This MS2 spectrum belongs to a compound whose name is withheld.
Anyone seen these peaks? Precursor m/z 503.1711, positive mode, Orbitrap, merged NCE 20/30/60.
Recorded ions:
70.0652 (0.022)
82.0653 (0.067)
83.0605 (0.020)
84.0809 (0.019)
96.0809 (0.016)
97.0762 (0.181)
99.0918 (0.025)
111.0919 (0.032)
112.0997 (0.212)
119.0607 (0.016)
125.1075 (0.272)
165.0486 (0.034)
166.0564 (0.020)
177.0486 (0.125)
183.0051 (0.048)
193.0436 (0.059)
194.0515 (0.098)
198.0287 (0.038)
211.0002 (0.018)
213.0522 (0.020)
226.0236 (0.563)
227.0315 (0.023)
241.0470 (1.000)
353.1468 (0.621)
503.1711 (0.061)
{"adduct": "[M+H]+", "formula": "C23H30N6OS3", "smiles": "CSc1cc(C)nc(SC)c1NC(=O)CN1CCN(CCSc2nc3ccccc3[nH]2)CC1"}
